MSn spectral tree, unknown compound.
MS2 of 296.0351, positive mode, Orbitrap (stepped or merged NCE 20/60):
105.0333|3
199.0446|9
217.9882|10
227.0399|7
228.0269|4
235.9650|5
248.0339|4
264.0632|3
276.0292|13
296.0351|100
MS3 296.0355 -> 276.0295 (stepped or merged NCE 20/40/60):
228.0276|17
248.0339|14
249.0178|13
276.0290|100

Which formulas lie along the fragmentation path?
C14H9F3NOS+ -(FH)-> C14H8F2NOS+
Which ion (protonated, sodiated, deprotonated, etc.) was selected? [M+H-H2O]+
Which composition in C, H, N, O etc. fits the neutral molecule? C14H10F3NO2S
Structural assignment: Nc1cc(C(F)(F)F)ccc1Sc1ccccc1C(=O)O
Proposed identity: 2-{[2-amino-4-(trifluoromethyl)phenyl]sulfanyl}benzoic acid
